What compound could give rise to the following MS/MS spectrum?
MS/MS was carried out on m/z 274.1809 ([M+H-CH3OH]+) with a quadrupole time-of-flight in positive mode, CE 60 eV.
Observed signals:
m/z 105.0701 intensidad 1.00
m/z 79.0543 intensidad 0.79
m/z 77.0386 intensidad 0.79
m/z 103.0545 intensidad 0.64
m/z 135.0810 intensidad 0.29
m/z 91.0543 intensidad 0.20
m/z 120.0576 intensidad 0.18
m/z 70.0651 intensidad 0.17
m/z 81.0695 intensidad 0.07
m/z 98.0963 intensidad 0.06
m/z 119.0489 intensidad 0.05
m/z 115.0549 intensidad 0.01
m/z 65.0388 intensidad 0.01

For [M+H-CH3OH]+ the neutral molecule weighs 274.1809 + 31.0189 = 305.1998.
10 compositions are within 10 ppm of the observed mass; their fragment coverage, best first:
C18H27NO3 +2.4 ppm, 100%
C12H28N5O2P +5.8 ppm, 85%
C11H24FN7O2 +7.5 ppm, 83%
C11H27N7OS +0.2 ppm, 72%
C13H25F2N5O -9.4 ppm, 72%
C18H27NO3 accounts for the largest share of fragment intensity and is selected (+2.4 ppm, RDBE 6).
Can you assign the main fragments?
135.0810 C9H11O+, loss of C8H13NO
120.0576 C8H8O+, loss of C9H16NO
105.0701 C8H9+, loss of C9H15NO2
103.0545 C8H7+, loss of C9H17NO2
91.0543 C7H7+, loss of C10H17NO2; benzyl/tropylium
79.0543 C6H7+, loss of C11H17NO2
77.0386 C6H5+, loss of C11H19NO2; phenyl
Rough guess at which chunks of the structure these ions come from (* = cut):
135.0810 *C(C)c1ccccc1OC
105.0701 *c1ccccc1C(*)C
103.0545 *c1ccccc1C(*)C
77.0386 *c1ccccc1*
The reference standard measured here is N-[1-(1-methoxycyclobutyl)ethyl]-3-(2-methoxyphenyl)butanamide, C18H27NO3, COc1ccccc1C(C)CC(=O)NC(C)C1(OC)CCC1.
